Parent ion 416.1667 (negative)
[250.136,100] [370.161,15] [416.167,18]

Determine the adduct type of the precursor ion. [M+HCOO]-. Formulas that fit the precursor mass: C17H26FN3O3S (+1.6 ppm), C15H28F3N3S2 (+2.2 ppm), C18H19F2N7 (+4.0 ppm); 68 CHNOPSFCl formulas within 10 ppm. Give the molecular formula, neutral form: C17H26FN3O3S. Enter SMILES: CCS(=O)(=O)CCNC(=O)NC1CCCN(c2ccc(F)cc2C)C1. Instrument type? Bruker timsTOF Pro 2. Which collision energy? 20/40/60 eV combined. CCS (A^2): 200.4.
